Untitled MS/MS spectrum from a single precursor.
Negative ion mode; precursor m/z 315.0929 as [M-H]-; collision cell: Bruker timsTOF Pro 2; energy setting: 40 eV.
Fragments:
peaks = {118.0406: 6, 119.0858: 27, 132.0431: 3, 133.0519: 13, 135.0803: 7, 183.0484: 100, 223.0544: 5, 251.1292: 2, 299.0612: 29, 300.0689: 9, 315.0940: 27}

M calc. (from [M-H]-): 315.0929 + 1.0073 = 316.1002 Da
Taking C15H16N4O2S from the 61 candidates at 10 ppm (+2.5 ppm error, RDBE 10).
Reading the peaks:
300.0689 C14H12N4O2S-, loss of a methyl radical (CH3)
299.0612 C14H11N4O2S-, loss of CH4
183.0484 C9H11O2S-, loss of C6H4N4
133.0519 C6H5N4-, loss of C9H10O2S
119.0858 C9H11-, loss of C6H4N4O2S
118.0406 C6H4N3-, loss of C9H11NO2S
Bond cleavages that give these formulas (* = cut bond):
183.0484 *S(=O)(=O)c1cccc(C(C)C)c1
133.0519 *Nc1nc2ccccn2n1
119.0858 *c1cccc(C(C)C)c1
118.0406 *c1nc2ccccn2n1
Final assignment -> 3-(propan-2-yl)-N-{[1,2,4]triazolo[1,5-a]pyridin-2-yl}benzene-1-sulfonamide, C15H16N4O2S, CC(C)c1cccc(S(=O)(=O)Nc2nc3ccccn3n2)c1
